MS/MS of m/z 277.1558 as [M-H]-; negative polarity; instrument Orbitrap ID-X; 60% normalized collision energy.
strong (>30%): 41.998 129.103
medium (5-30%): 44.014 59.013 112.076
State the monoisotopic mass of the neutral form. 278.1630. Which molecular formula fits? C15H22N2O3. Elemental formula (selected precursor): C15H21N2O3-. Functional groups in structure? carboxylic acid; amide; primary amine; benzene ring. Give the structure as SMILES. C(C)C(N)(CC)C(=O)NC(CC(=O)O)c1ccccc1. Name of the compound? 3-(2-amino-2-ethylbutanamido)-3-phenylpropanoic acid.
